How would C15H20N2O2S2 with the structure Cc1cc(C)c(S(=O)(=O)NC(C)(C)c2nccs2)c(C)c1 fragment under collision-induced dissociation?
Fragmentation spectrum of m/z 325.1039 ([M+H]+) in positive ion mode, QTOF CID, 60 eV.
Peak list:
# mz | intensity | assignment
86.0062 | 19 | C3H4NS+
91.0559 | 5 | 
93.0565 | 2 | 
98.0070 | 25 | 
119.0846 | 4 | C9H11+
126.0383 | 100 | C6H8NS+
128.0349 | 5 | 
